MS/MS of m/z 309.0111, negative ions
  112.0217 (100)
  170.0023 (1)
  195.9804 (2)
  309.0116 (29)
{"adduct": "[M-H]-", "neutral_mass": "310.0179", "formula": "C13H11ClN2O3S", "fragments": "112.0217 C5H6NS-", "smiles": "Clc1cc(NC(=O)Cc2csc(C)n2)cc(C(=O)O)c1", "name": "3-chloro-5-[2-(2-methyl-1,3-thiazol-4-yl)acetamido]benzoic acid", "instrument": "Bruker timsTOF Pro 2", "collision_energy": "20 eV", "ccs": "170.1"}
